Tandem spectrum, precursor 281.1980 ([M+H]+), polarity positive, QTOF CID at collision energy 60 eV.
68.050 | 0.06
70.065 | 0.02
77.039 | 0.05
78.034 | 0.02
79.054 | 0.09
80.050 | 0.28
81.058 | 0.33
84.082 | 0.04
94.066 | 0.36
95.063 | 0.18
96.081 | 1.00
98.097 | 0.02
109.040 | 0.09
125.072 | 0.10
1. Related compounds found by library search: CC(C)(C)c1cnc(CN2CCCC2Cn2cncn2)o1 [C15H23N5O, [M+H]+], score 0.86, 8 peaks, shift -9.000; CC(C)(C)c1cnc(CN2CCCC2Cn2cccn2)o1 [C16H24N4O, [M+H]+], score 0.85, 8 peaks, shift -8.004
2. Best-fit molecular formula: C14H24N4O2
3. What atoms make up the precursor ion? C14H25N4O2+
4. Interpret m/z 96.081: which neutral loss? C8H15N3O2
5. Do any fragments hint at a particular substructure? 84.082 = tetrahydropyridinium (piperidine type)
6. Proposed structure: COC(C(=O)N(C)C1CCN(C)CC1)c1cnn(C)c1
